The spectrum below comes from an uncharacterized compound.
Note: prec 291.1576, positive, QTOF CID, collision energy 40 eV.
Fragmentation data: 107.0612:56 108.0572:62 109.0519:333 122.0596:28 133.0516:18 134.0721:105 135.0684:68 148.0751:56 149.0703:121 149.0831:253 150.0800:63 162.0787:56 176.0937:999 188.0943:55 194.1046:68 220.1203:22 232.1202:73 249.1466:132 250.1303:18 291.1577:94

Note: [M+H]+ assumed; M = 291.1576 - 1.0073 = 290.1503 Da.
22 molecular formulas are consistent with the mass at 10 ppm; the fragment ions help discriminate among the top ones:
C10H19FN6O3 +0.2 ppm, 93%
C11H23N4O3P -1.6 ppm, 92%
C12H23ClN4O2 -2.2 ppm, 85%
C13H18N6O2 +4.1 ppm, 100%
Formula C13H18N6O2 matches the most product ion signal (+4.1 ppm, 8 rings plus double bonds).
Product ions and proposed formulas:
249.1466 C11H17N6O+, loss of ketene (C2H2O)
232.1202 C11H14N5O+, loss of C2H5NO
194.1046 C8H12N5O+, loss of C5H7NO
176.0937 C8H10N5+, loss of C5H9NO2
162.0787 C7H8N5+, loss of C6H11NO2
135.0684 C6H7N4+, loss of C7H12N2O2
107.0612 C6H7N2+, loss of C7H12N4O2
Give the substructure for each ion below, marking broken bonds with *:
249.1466 *NCC1CN(c2cc(C)nc3ncnn23)CCO1
232.1202 *CC1CN(c2cc(C)nc3ncnn23)CCO1
194.1046 *OCCN(*)c1cc(C)nc2ncnn12
135.0684 *c1cc(C)nc2ncnn12
Top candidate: N-[(4-{5-methyl-[1,2,4]triazolo[1,5-a]pyrimidin-7-yl}morpholin-2-yl)methyl]acetamide, C13H18N6O2, SMILES CC(=O)NCC1CN(c2cc(C)nc3ncnn23)CCO1
